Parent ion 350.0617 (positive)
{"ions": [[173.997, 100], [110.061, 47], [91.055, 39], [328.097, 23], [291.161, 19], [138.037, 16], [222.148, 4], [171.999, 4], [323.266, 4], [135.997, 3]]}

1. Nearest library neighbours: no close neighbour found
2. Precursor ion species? [M+H]+
3. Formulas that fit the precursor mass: C17H16ClNO3S (+1.4 ppm), C9H20ClN3O5S2 (+3.2 ppm), C18H11N3O3S (+6.6 ppm), C12H12N7O2PS (+9.6 ppm); 108 CHNOPSFCl formulas within 10 ppm
4. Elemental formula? C17H16ClNO3S
5. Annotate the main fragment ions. 171.999 C7H7ClNS+, 138.037 C7H8NS+, 110.061 C6H8NO+, 91.055 C7H7+
6. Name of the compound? 4-(3-{2-chloro-4H,5H,6H,7H-thieno[3,2-c]pyridin-5-yl}-3-oxopropyl)benzoic acid
7. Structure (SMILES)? O=C(O)c1ccc(CCC(=O)N2CCc3sc(Cl)cc3C2)cc1
8. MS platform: Bruker timsTOF Pro 2
9. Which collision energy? stepped 20/40/60 eV
10. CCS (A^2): 260.2
